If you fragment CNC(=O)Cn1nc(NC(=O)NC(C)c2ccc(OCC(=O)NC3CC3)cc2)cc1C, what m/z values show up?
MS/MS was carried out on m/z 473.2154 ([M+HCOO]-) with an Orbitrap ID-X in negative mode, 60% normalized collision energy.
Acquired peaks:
[41.9980, 45]
[44.9977, 100]
[95.0484, 27]
[108.0561, 31]
[110.0718, 15]
[167.0929, 11]
